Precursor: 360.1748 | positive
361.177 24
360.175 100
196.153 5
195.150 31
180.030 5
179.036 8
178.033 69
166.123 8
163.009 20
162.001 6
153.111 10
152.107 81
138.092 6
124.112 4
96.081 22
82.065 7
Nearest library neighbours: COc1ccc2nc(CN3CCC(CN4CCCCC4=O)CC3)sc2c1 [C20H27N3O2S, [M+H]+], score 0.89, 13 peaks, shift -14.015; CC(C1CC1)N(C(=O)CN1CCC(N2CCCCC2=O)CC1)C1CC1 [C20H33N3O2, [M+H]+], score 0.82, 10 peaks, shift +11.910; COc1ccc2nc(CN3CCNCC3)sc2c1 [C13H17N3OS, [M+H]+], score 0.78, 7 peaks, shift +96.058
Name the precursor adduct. [M+H]+
Molecular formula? C19H25N3O2S
Proposed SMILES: COc1ccc2nc(CN3CCC(N4CCCCC4=O)CC3)sc2c1
Name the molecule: 1'-[(6-methoxy-1,3-benzothiazol-2-yl)methyl]-[1,4'-bipiperidin]-2-one
Instrument: Bruker timsTOF Pro 2
CE: 20/40/60 eV combined
CCS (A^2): 189.3
